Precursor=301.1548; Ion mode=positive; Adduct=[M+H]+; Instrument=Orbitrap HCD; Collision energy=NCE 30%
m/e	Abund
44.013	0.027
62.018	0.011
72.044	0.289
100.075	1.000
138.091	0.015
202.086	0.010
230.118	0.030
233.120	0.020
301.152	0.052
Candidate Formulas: C17H20N2O3 (+0.4 ppm), C10H20N8OS (-1.8 ppm), C11H26Cl2N4O (-2.8 ppm), C12H21ClN6O (+3.3 ppm), C14H27ClF2S (-4.9 ppm); 16 CHNOPSFCl formulas within 5 ppm
Formula: C17H20N2O3
Name: 5-oxo-2,3-dihydro-1H,5H-pyrido[3,2,1-ij]quinolin-7-yl diethylcarbamate
Smiles: CCN(CC)C(=O)Oc1cc(=O)n2c3c(cccc13)CCC2
